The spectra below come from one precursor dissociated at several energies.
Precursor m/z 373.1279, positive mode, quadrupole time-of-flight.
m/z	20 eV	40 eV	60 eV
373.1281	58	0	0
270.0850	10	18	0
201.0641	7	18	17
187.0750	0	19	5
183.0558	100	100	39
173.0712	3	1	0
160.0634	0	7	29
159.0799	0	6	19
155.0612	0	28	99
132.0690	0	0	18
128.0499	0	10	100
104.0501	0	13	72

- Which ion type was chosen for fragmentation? [M+H]+
- Peak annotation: 201.0641 C9H8F3N2+; 183.0558 C11H7N2O+
- Determine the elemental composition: C19H15F3N4O
- Canonical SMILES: O=C(Nc1ccccc1NCC(F)(F)F)c1cnc(-c2ccccc2)nc1
